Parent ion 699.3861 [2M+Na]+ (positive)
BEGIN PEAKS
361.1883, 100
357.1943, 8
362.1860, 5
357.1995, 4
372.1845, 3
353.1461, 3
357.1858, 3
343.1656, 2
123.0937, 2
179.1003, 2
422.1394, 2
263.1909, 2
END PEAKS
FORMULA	C21H26N2O2
PRECURSOR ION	C42H52N4NaO4+
FRAGMENTS	361.1883 C21H26N2NaO2+
NAME	N-benzyl-N-(butan-2-yl)-4-(acetamidomethyl)benzamide
SMILES	CCC(C)N(Cc1ccccc1)C(=O)c1ccc(CNC(C)=O)cc1
INSTRUMENT	Bruker timsTOF Pro 2
COLLISION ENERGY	20/40/60 eV combined
